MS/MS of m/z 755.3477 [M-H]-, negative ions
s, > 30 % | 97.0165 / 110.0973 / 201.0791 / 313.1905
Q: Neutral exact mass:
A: 756.3557
Q: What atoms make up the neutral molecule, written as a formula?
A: C42H52N4O7S
Q: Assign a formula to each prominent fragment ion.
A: 110.0973 C7H12N-
Q: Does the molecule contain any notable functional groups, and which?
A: amide; methoxy; tertiary amine; sulfonamide; benzene ring; piperidine
Q: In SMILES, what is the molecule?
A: COc1ccc2cc(S(=O)(=O)NC(CC(=O)NC(Cc3ccc(CN4C(C)CCCC4C)cc3)C(=O)N(C)C(C)C)c3ccc4c(c3)OCO4)ccc2c1
Q: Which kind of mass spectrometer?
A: Orbitrap ID-X
Q: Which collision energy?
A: NCE 60%
